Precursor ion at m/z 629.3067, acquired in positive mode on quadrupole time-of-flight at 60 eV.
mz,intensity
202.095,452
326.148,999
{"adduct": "[2M+Na]+", "formula": "C16H21N3O3", "smiles": "CC1CCCc2cc(C(=O)NC3CC(C(=O)O)C4CC34)nn21"}
